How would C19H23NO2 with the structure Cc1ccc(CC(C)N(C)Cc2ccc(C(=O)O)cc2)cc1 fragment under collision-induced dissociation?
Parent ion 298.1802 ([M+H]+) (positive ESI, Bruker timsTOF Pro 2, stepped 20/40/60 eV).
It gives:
strong (>30%): 133.1017 [C10H13+] 105.0703 [C8H9+]
medium (5-30%): 298.1806 [C19H24NO2+] 135.0447 [C8H7O2+] 103.0547 [C8H7+] 79.0546 [C6H7+] 77.0390 [C6H5+]
weak (<5%): 166.0869 [C9H12NO2+] 107.0496 [C7H7O+]
Collision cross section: 170.0
